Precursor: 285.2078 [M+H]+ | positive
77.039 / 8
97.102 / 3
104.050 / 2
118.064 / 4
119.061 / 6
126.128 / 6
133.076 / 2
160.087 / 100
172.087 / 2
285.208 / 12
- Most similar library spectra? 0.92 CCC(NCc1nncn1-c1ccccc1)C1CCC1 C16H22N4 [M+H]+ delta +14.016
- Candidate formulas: C17H24N4 (+1.5 ppm), C14H25FN4O (-2.5 ppm), C16H29ClN2 (-4.9 ppm), C11H26F2N4O2 (-6.5 ppm); 6 CHNOPSFCl formulas within 10 ppm
- What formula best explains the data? C17H24N4
- Major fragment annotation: 160.087 C9H10N3+, 126.128 C8H16N+, 97.102 C7H13+, 77.039 C6H5+
- Telltale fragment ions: 77.039 = phenyl
- SMILES: c1(-c2nnc(CNC3CCCC3(C)C)n2C)ccccc1
- Which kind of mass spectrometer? Bruker timsTOF Pro 2
- Collision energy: 20/40/60 eV combined
- Collision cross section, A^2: 175.7
